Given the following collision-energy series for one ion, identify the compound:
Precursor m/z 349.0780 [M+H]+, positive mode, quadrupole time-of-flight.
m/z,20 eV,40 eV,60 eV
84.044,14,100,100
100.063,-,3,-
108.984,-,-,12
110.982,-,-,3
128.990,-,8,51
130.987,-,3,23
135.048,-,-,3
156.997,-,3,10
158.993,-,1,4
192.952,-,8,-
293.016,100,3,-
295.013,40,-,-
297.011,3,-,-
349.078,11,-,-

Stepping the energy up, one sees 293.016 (C10H11ClFN2O3S+) lose its lead to 84.044 (C4H6NO+).
1. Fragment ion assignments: 293.016 C10H11ClFN2O3S+, 128.990 C6H3ClF+, 108.984 C6H2Cl+, 84.044 C4H6NO+
2. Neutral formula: C14H18ClFN2O3S
3. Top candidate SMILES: C1C(NS(=O)(=O)c2cc(F)ccc2Cl)CC(=O)N1C(C)(C)C
